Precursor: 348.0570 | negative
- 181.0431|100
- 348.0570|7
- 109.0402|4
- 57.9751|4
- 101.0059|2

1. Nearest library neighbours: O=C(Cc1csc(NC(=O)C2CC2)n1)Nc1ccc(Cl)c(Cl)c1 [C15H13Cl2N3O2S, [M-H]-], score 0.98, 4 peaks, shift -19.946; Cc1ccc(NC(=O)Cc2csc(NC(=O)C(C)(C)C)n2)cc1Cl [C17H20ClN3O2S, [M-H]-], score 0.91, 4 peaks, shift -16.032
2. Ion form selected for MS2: [M-H]-
3. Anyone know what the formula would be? C16H16ClN3O2S
4. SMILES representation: O=C(Cc1csc(NC(=O)C2CC2)n1)NCc1ccc(Cl)cc1
5. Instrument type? Orbitrap ID-X
6. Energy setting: 30% (normalized)
